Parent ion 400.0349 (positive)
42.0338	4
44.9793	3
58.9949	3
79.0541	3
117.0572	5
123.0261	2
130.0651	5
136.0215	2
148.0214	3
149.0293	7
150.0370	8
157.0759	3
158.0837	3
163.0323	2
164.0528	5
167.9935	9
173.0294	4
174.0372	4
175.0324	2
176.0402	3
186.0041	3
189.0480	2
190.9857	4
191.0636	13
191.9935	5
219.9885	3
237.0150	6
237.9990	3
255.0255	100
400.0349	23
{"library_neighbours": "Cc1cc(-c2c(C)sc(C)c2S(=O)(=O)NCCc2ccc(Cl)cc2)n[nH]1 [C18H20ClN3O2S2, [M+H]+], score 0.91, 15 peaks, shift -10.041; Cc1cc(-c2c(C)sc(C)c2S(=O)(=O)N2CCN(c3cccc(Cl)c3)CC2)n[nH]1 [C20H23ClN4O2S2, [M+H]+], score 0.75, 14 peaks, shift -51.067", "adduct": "[M+H]+", "neutral_mass": "399.0278", "formula": "C16H15ClFN3O2S2", "fragments": "255.0255 C10H11N2O2S2+; 237.0150 C10H9N2OS2+; 191.0636 C10H11N2S+; 174.0372 C10H8NS+; 173.0294 C10H7NS+", "rdbe": "10", "smiles": "Cc1cc(-c2c(C)sc(C)c2S(=O)(=O)Nc2ccc(F)c(Cl)c2)n[nH]1", "instrument": "Orbitrap ID-X, MSn scans merged into one pseudo-MS2", "collision_energy": "NCE 15/20/30/40/60 merged"}
